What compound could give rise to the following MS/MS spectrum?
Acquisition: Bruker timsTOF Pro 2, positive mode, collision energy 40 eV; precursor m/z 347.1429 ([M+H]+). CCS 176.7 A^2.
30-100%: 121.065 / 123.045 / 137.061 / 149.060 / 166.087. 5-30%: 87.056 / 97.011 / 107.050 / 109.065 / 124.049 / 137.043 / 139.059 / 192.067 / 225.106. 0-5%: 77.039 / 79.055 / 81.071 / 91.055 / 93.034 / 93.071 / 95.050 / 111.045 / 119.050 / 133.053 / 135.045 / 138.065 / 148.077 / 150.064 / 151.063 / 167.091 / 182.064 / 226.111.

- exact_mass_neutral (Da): 346.1351
- State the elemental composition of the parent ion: C18H23N2O3S+
- Seeing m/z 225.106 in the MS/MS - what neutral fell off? C7H6O2
- What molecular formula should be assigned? C18H22N2O3S
- Write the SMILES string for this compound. C(=O)(NCC(C)Cc1cccs1)N1CCOc2cc(O)ccc2C1
